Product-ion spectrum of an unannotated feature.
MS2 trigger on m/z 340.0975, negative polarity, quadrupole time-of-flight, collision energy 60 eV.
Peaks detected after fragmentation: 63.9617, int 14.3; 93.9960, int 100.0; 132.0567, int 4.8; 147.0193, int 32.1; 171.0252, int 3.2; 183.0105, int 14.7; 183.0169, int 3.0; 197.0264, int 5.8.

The [M-H]- assignment implies a neutral mass of 340.0975 + 1.0073 = 341.1048 Da.
The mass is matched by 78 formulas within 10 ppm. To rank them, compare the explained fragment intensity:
C14H19N3O5S +0.7 ppm, 98%
C9H20ClN7O3S +3.2 ppm, 97%
C9H19F4N3O4S +4.5 ppm, 96%
Fragment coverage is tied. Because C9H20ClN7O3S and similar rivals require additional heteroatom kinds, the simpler C14H19N3O5S is chosen (+0.7 ppm; RDBE 7).
Here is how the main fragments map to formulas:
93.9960 CH4NO2S-, loss of C13H14N2O3
63.9617 O2S-, loss of C14H18N3O3
Product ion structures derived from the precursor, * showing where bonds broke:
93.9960 *S(=O)(=O)NC
ID: CNS(=O)(=O)c1ccc(C(=O)NC2(C)CC(C)(C)OC2=O)cn1  FORMULA: C14H19N3O5S
